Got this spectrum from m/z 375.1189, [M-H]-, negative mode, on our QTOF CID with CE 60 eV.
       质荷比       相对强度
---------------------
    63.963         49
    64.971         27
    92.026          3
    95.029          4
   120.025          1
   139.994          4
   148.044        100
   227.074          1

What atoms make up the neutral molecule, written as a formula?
C19H21FN2O3S
SMILES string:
O=C(NCc1ccc(F)cc1)c1cccc(S(=O)(=O)N2CCCCC2)c1
